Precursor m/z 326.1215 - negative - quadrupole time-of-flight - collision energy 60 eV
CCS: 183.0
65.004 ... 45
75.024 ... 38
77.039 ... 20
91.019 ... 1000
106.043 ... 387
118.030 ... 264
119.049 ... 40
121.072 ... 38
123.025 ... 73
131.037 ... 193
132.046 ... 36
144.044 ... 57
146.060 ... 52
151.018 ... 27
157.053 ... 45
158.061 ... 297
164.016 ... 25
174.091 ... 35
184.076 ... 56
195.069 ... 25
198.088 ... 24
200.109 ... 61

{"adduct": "[M-H]-", "neutral_mass": "327.1282", "formula": "C16H19F2NO4", "precursor_ion": "C16H18F2NO4-", "fragments": "158.061 C10H8NO-; 106.043 C7H6O-; 91.019 C6H3O-", "smiles": "C1C(C(=O)O)CC(C)N(Cc2cccc3c2OC(F)(F)O3)C1C"}
